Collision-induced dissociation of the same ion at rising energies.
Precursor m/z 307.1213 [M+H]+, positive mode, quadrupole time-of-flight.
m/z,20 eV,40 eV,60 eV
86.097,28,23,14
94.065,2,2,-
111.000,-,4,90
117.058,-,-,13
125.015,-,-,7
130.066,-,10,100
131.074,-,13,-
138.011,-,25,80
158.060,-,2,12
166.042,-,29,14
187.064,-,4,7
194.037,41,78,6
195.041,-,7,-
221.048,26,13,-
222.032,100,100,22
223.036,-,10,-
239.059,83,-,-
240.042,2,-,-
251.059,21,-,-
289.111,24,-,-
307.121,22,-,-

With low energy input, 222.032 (C11H9ClNO2+) is the prominent product ion; with high energy input, 130.066 (C9H8N+) is.
fragments: 289.111 C16H18ClN2O+, 251.059 C12H12ClN2O2+, 239.059 C11H12ClN2O2+, 222.032 C11H9ClNO2+, 221.048 C11H10ClN2O+, 194.037 C10H9ClNO+, 166.042 C9H9ClN+, 158.060 C10H8NO+
formula: C16H19ClN2O2
smiles: CC1(C)CC1NC(=O)C1CCN(c2cccc(Cl)c2)C1=O
